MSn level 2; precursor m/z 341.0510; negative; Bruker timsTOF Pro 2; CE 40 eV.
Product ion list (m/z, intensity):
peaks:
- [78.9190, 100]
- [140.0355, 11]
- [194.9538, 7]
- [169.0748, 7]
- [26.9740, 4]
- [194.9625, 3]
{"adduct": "[M-H]-", "formula": "C14H19BrN2O3", "precursor_ion": "C14H18BrN2O3-", "fragments": "78.9190 Br-", "diagnostic_ions": "78.9190 = bromide", "groups": "ester, amide, methoxy, pyridine, aryl bromide", "smiles": "c1cc(C(=O)NC(C(=O)OC)C(CC)CC)c(Br)cn1", "name": "methyl 2-[(3-bromopyridin-4-yl)formamido]-3-ethylpentanoate"}
